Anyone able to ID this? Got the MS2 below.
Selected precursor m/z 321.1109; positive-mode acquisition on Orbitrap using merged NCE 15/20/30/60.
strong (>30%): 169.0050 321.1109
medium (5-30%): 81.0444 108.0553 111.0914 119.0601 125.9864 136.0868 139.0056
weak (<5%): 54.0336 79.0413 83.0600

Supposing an [M+H]+ ion, M works out to 321.1109 - 1.0073 = 320.1036 Da.
5 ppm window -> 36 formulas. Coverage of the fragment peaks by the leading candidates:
C15H17ClN4O2 -1.2 ppm, 100%
C10H14F2N6O4 -2.6 ppm, 96%
C8H17ClN10S -3.3 ppm, 100%
C12H18ClFN4O3 -4.8 ppm, 100%
C15H17ClN4O2 and C8H17ClN10S explain the fragments about equally well. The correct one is C15H17ClN4O2 (-1.2 ppm, RDBE 9).
Product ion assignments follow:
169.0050 C8H6ClO2+, loss of C7H12N4
136.0868 C7H10N3+, loss of C8H8ClNO2
111.0914 C6H11N2+, loss of C9H7ClN2O2
108.0553 C5H6N3+, loss of C10H12ClNO2
81.0444 C4H5N2+, loss of C11H13ClN2O2
Here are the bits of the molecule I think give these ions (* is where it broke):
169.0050 *C(=O)c1cc(Cl)ccc1OC
136.0868 *N=Cc1cnn(CC)c1C
111.0914 *c1cnn(CC)c1C
108.0553 *N=Cc1cnn(*)c1C
Taken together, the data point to CCn1ncc(C=NNC(=O)c2cc(Cl)ccc2OC)c1C (C15H17ClN4O2).
